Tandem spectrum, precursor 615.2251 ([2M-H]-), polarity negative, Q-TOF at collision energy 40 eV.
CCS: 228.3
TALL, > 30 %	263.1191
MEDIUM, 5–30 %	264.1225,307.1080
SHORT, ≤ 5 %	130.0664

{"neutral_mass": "308.1161", "formula": "C18H16N2O3", "smiles": "[nH]1cc(CC(=O)Nc2cccc(CC(=O)O)c2)c2ccccc12", "name": "2-{3-[2-(1H-indol-3-yl)acetamido]phenyl}acetic acid"}
